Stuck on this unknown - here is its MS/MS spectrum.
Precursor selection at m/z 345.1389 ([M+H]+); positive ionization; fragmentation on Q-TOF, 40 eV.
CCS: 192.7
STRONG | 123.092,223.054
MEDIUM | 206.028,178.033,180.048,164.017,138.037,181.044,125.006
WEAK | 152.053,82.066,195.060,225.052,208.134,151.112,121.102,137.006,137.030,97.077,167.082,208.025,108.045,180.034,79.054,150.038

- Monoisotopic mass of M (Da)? 344.1307
- Formula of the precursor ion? C17H21N4O2S+
- Neutral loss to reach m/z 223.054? C7H10N2
- Formula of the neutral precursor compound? C17H20N4O2S
- rdbe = 10
- Identify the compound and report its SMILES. O=C(NC(C)c1cnn(C)c1C)c1sc(-c2ccc(C)o2)nc1C
